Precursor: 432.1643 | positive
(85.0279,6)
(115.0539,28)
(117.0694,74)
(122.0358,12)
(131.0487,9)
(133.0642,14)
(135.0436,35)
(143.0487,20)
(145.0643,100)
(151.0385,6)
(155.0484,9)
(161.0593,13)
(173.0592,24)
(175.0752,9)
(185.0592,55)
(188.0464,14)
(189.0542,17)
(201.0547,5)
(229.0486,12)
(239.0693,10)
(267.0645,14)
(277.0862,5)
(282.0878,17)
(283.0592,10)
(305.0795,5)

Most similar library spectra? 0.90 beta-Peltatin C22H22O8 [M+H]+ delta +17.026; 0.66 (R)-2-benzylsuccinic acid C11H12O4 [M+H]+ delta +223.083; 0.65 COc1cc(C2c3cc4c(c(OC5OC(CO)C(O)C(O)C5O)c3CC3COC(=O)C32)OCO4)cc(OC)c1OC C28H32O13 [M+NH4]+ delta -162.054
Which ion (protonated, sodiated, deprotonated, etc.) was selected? [M+NH4]+
Candidate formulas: C15H23Cl2F3N6 (-2.1 ppm), C22H22O8 (-2.4 ppm), C15H27FN2O6S2 (+2.5 ppm), C17H24FN4O3PS (+3.4 ppm); 99 CHNOPSFCl formulas within 5 ppm
Proposed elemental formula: C22H22O8
Q: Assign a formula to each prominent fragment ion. 185.0592 C12H9O2+; 145.0643 C10H9O+; 135.0436 C8H7O2+
rdbe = 12
NPClassifier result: Shikimates and Phenylpropanoids > Lignans
Tentative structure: COc1cc(C2c3cc4c(cc3C(O)C3COC(=O)C23)OCO4)cc(OC)c1OC
Q: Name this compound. podophyllotoxin
It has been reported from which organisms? Sinopodophyllum hexandrum, Podophyllum peltatum, Dysosma pleiantha, Linum flavum and 35 more
Instrument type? Orbitrap ID-X
CE: NCE 60%
